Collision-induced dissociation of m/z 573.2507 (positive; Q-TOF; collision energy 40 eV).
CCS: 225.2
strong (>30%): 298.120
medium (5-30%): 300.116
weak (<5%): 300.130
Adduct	[2M+Na]+
Neutral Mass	275.1304
Formula	C11H21N3O3S
